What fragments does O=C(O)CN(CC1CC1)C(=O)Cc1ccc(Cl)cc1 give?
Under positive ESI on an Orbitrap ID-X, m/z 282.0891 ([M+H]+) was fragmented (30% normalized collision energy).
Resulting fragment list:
large (>30%): 55.054 [C4H7+],76.039 [C2H6NO2+],88.039 [C3H6NO2+],125.015 [C7H6Cl+],130.086 [C6H12NO2+]. medium (5-30%): 42.034 [C2H4N+],60.044 [C2H6NO+],84.080 [C5H10N+]. small (<5%): 179.062,180.984,282.090 [C14H17ClNO3+].
